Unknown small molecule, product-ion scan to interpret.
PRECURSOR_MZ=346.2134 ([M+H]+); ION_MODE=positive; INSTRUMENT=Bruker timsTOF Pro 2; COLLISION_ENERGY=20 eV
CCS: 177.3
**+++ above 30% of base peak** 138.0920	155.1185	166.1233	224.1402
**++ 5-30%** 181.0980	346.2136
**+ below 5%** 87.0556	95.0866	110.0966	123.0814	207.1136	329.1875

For [M+H]+ the neutral molecule weighs 346.2134 - 1.0073 = 345.2061.
27 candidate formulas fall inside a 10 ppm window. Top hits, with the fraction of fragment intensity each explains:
C16H28FN3O4 -0.8 ppm, 98%
C19H27N3O3 +2.6 ppm, 99%
C13H28N7O2P +5.5 ppm, 99%
Tied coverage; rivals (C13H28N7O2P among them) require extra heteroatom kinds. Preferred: C19H27N3O3, +2.6 ppm, RDBE 8.
Main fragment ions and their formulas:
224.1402 C11H18N3O2+, loss of C8H10O
181.0980 C9H13N2O2+, loss of C10H15NO
166.1233 C10H16NO+, loss of C9H12N2O2
155.1185 C8H15N2O+, loss of C11H13NO2
138.0920 C8H12NO+, loss of C11H16N2O2
87.0556 C3H7N2O+, loss of C16H21NO2
Verdict: 1-[2-(3,5-dimethylphenoxy)ethyl]-3-{6-oxo-5-azaspiro[3.5]nonan-9-yl}urea, formula C19H27N3O3, SMILES Cc1cc(C)cc(OCCNC(=O)NC2CCC(=O)NC23CCC3)c1.
